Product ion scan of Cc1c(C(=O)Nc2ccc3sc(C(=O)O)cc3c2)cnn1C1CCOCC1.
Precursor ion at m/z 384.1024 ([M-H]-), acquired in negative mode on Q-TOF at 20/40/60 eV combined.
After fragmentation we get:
<peaks>
(147.012) 0.061
(147.016) 0.096 <C8H5NS->
(240.024) 0.053 <C12H6N3OS->
(256.047) 0.071
(256.054) 0.126 <C13H10N3OS->
(340.112) 1.000 <C18H18N3O2S->
</peaks>
Ion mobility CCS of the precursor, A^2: 286.1
